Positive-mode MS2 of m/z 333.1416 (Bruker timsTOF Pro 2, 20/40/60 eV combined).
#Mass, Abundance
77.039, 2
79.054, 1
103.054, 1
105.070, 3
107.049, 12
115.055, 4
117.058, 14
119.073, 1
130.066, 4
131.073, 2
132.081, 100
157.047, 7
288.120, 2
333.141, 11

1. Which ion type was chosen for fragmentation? [M+H]+
2. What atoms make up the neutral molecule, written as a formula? C18H18F2N2O2
3. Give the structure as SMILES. O=C(CN1CCc2ccccc21)NCc1ccc(OC(F)F)cc1
